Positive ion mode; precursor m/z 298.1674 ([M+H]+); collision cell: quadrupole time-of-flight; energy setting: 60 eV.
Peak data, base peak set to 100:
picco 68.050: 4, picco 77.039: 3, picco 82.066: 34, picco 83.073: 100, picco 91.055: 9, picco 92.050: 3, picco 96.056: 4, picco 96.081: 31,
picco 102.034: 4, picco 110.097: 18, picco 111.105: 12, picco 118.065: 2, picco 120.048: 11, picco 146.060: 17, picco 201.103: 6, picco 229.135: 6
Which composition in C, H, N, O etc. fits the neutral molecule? C16H19N5O. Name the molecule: 2-{2-[2-(1H-1,2,4-triazol-3-yl)piperidin-1-yl]ethoxy}benzonitrile. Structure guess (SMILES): N#Cc1ccccc1OCCN1CCCCC1c1nc[nH]n1.
